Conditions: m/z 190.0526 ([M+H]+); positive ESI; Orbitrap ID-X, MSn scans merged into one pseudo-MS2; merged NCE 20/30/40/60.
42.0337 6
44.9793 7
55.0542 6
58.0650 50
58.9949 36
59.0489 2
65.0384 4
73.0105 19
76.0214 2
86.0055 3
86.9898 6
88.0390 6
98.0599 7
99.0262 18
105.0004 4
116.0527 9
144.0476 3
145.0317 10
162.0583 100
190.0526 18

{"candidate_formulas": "C4H9F2NO5 (+2.4 ppm), C7H11NO3S (-3.4 ppm), C5H5F2N5O (-4.7 ppm); 4 CHNOPSFCl formulas within 5 ppm", "formula": "C7H11NO3S", "fragments": "162.0583 C6H12NO2S+, 58.9949 C2H3S+, 58.0650 C3H8N+", "neutral_losses": "CO (carbon monoxide) to 162.0583", "smiles": "CC1(C)SCC(C(=O)O)NC1=O"}
